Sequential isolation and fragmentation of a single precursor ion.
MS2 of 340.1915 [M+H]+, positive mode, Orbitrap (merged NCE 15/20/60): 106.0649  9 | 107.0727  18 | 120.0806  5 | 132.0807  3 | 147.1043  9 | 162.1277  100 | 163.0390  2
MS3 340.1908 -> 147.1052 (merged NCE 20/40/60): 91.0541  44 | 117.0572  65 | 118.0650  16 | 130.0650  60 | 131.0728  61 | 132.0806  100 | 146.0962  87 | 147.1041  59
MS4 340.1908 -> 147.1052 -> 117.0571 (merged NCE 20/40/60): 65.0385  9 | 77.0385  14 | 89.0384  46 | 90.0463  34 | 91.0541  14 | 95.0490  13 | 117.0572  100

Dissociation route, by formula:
C21H26NO3+ -(C11H13O3)-> C10H13N+ -(C2H6)-> C8H7N+
1. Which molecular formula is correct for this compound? C21H25NO3
2. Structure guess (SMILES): COC(=O)c1ccc(C(=O)CC(Nc2ccc(C)cc2)C(C)C)cc1
